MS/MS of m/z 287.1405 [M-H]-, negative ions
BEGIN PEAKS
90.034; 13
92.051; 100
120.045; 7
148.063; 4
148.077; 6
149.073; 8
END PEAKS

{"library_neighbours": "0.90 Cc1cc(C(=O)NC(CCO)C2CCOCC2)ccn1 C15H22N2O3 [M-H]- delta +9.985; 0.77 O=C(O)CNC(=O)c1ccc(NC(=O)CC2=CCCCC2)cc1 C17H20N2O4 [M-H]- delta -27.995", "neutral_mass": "288.1474", "candidate_formulas": "C16H20N2O3 (+1.3 ppm), C14H22F2N2S (+2.1 ppm), C11H21ClN6O (+4.3 ppm), C10H22F2N2O5 (-6.6 ppm), C14H17FN6 (-7.3 ppm); 20 CHNOPSFCl formulas within 10 ppm", "formula": "C16H20N2O3", "fragments": "149.073 C8H9N2O-, 148.077 C9H10NO-, 148.063 C8H8N2O-, 120.045 C7H6NO-, 92.051 C6H6N-, 90.034 C6H4N-", "smiles": "Cc1nc(C(=O)N(C)CC2CC=CCC2)ccc1C(=O)O", "instrument": "Bruker timsTOF Pro 2", "collision_energy": "60 eV", "ccs": "178.7"}
